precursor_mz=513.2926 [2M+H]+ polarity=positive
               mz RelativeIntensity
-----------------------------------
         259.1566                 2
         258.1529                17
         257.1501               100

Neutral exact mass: 256.1423
Assigned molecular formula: C12H20N2O4
Main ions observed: 257.1501 C12H21N2O4+
Output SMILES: CCOC(=O)CNC(=O)C1CC(=O)N(C(C)C)C1
Name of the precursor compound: ethyl 2-{[5-oxo-1-(propan-2-yl)pyrrolidin-3-yl]formamido}acetate
Instrument: Bruker timsTOF Pro 2
Which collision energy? 20 eV
Collision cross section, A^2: 224.9
